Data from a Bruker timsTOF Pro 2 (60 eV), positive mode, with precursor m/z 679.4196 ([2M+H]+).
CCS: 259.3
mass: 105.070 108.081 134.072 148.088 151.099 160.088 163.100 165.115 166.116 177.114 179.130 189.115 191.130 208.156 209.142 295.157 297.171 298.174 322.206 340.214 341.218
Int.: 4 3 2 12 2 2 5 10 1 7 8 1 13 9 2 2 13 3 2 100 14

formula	C19H25N5O
smiles	Cc1nnc(C2CN(C)CC23CN(C(=O)Cc2ccccc2C)C3)[nH]1
name	1-[6-methyl-8-(5-methyl-4H-1,2,4-triazol-3-yl)-2,6-diazaspiro[3.4]octan-2-yl]-2-(2-methylphenyl)ethan-1-one
